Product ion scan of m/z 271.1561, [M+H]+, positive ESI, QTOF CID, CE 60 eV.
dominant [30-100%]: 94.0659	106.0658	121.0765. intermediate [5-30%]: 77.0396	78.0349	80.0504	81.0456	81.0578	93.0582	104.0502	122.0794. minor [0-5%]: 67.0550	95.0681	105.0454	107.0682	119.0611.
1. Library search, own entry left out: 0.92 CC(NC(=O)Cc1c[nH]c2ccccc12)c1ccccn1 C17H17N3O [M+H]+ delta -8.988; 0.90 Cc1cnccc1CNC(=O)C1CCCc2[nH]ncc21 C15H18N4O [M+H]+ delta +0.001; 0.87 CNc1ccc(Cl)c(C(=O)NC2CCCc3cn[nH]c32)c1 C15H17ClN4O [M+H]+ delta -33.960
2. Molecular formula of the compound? C15H18N4O
3. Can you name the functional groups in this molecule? amide; pyridine; pyrazole
4. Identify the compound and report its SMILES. O=C(NCCc1ccccn1)C1CCCc2[nH]ncc21
